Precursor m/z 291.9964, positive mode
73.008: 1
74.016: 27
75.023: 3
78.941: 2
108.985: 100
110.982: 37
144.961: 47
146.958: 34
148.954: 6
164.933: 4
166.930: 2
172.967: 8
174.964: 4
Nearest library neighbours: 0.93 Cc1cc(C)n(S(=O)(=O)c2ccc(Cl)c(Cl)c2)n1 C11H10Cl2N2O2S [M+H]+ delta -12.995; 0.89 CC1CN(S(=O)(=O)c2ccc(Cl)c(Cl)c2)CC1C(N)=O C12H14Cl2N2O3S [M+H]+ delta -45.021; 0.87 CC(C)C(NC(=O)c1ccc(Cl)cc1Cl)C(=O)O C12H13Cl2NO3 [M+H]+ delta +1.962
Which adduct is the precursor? [M+H-H2O]+
Which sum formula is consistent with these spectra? C11H13Cl2NO3S
Assign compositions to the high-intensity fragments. 164.933 C5H3Cl2S+, 144.961 C6H3Cl2+, 108.985 C6H2Cl+, 75.023 C6H3+, 74.016 C6H2+
Which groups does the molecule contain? alcohol, sulfonamide, benzene ring, aryl chloride
Structure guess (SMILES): c1(S(=O)(=O)N(C)C2(CO)CC2)cc(Cl)cc(Cl)c1
Which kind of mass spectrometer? Bruker timsTOF Pro 2
Collision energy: 60 eV
CCS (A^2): 159.4
